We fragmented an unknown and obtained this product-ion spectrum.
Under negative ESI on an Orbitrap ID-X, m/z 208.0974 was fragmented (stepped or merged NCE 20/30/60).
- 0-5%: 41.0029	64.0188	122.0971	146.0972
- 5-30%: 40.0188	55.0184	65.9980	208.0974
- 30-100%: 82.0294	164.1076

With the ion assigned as [M-H]-, the free molecule has mass 208.0974 + 1.0073 = 209.1047.
Candidates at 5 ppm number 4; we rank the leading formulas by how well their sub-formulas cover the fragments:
C11H15NO3 -2.5 ppm, 100%
C5H16N5O2P +2.5 ppm, 84%
C6H16ClN5O +1.6 ppm, 10%
C5H16N5O2P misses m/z 146.0972; C11H15NO3 gets it as C10H12N-.
C11H15NO3 was retained as the molecular formula: -2.5 ppm, RDBE 5, best fragment agreement.
How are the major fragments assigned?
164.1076 C10H14NO-, loss of carbon dioxide (CO2)
82.0294 C4H4NO-, loss of C7H10O2
65.9980 C3NO-, loss of C8H14O2
Structural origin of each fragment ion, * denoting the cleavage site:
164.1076 *c1c(C2CCCCC2)noc1C
82.0294 *c1noc(C)c1*
Verdict: Cc1onc(C2CCCCC2)c1C(=O)O (formula C11H15NO3).
